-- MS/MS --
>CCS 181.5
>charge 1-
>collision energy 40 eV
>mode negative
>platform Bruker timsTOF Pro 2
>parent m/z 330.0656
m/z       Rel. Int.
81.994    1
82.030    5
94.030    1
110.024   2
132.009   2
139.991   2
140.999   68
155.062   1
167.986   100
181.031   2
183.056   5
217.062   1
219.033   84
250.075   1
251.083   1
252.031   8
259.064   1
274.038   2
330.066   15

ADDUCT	[M-H]-
FORMULA	C16H14ClN3O3
PRECURSOR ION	C16H13ClN3O3-
GROUPS	amide, lactam, benzene ring, pyridine, aryl chloride
SMILES	O=C1CCC(C(=O)Nc2ccc(Oc3ccncc3)c(Cl)c2)N1
